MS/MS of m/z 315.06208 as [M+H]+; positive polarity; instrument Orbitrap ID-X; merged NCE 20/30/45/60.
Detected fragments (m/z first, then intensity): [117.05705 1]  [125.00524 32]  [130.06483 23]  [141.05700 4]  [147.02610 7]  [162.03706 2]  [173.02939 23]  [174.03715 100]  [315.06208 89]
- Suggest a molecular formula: C16H14N2OS2
- Molecular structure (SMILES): Cc1csc(C(=O)NCc2cccnc2-c2cccs2)c1
